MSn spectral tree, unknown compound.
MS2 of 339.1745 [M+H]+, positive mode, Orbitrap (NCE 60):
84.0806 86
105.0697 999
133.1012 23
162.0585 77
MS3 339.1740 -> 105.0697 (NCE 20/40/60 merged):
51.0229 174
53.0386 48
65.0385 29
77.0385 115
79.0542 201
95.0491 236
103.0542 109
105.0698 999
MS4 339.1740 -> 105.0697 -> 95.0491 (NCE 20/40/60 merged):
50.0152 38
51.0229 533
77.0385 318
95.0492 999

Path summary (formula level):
C17H27N2O3S+ -(C9H18N2O3S)-> C8H9+
formula	C17H26N2O3S
smiles	CCC(NC(=O)C1CCCN(S(C)(=O)=O)C1)c1ccc(C)cc1
